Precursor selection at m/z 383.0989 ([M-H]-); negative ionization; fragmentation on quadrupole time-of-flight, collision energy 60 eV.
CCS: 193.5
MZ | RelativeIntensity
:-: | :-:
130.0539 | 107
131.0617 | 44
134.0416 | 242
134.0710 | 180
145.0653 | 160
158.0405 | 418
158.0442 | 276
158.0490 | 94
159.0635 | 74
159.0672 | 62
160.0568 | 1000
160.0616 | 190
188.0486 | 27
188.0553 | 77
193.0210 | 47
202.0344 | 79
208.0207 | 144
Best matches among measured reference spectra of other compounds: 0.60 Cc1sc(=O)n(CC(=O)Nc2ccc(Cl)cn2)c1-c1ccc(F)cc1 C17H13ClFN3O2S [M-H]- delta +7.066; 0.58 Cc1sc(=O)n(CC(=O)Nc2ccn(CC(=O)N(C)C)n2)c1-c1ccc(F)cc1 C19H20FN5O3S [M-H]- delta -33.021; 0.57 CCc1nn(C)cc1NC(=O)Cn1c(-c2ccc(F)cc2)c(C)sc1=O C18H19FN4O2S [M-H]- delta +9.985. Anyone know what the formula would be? C19H17FN4O2S. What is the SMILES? Cc1sc(=O)n(CC(=O)Nc2ccc(C3CC3)nn2)c1-c1ccc(F)cc1.
